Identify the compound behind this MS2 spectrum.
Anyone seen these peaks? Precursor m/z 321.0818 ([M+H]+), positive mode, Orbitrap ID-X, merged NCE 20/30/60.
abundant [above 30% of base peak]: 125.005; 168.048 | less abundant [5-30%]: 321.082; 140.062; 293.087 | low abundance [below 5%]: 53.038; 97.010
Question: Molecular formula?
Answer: C14H13FN4O2S
Question: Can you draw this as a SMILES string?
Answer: C1C(=O)N(c2ncc(F)cn2)CCN1C(=O)c1cc(C)cs1
Question: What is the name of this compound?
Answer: 1-(5-fluoropyrimidin-2-yl)-4-(4-methylthiophene-2-carbonyl)piperazin-2-one
